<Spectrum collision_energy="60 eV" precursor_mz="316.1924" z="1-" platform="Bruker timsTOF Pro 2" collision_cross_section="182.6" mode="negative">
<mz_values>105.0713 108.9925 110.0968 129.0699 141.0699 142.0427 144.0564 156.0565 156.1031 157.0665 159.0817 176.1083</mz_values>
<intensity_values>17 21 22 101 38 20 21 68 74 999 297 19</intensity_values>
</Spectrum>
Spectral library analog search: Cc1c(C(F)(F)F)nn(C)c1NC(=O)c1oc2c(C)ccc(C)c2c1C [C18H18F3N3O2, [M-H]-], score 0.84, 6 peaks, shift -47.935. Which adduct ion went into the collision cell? [M-H]-. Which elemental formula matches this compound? C19H27NO3. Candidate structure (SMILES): Cc1ccc(CCC(=O)N2CCCC(CC(=O)O)CC2)c(C)c1.
